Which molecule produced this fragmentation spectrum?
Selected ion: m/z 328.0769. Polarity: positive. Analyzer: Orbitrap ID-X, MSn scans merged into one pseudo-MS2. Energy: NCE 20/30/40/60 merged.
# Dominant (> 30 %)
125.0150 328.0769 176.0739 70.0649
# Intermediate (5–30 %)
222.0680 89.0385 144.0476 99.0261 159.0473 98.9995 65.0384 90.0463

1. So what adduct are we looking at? [M+H]+
2. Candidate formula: C15H18ClNO3S
3. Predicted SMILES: COC(=O)CSC1CCN(C(=O)Cc2ccccc2Cl)C1
